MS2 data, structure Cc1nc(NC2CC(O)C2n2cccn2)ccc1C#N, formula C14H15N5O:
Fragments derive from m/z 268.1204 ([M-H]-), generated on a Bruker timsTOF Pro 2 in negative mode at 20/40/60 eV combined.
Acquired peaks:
{"peaks": {"67.0307": [24, "C3H3N2-"],"91.0307": [129, "C5H3N2-"],"131.0614": [94, "C8H7N2-"],"132.0566": [1000, "C7H6N3-"],"143.0483": 40,"158.0726": [137, "C9H8N3-"],"182.0719": [48, "C11H8N3-"],"223.0988": [29, "C13H11N4-"],"250.1103": [404, "C14H12N5-"]}}
CCS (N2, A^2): 163.0
